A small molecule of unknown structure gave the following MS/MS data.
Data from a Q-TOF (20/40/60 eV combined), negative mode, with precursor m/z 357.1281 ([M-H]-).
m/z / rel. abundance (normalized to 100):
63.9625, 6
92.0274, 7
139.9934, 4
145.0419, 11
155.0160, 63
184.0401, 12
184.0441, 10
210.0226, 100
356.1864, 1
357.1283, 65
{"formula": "C19H22N2O3S", "smiles": "CS(=O)(=O)c1ccc(CNC(=O)NC2CC(c3ccccc3)C2)cc1"}
